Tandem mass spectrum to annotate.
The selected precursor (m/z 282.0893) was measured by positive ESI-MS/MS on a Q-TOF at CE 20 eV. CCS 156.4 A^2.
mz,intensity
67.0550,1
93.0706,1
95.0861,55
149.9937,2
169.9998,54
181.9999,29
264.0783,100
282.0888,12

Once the [M+H]+ adduct is accounted for, M = 282.0893 - 1.0073 = 281.0820 Da.
Taking C10H14F3N3OS from the 32 candidates at 10 ppm (+3.8 ppm error, RDBE 4).
Explained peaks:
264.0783 C10H13F3N3S+, loss of water (H2O)
181.9999 C4H3F3N3S+, loss of C6H12O
169.9998 C3H3F3N3S+, loss of C7H12O
95.0861 C7H11+, loss of C3H4F3N3OS
Suggested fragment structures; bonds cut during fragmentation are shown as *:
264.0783 *C1CCCCC1CNc1nc(C(F)(F)F)ns1
181.9999 *CNc1nc(C(F)(F)F)ns1
169.9998 *Nc1nc(C(F)(F)F)ns1
95.0861 *CC1CCCCC1*
These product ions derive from OC1CCCCC1CNc1nc(C(F)(F)F)ns1, molecular formula C10H14F3N3OS.
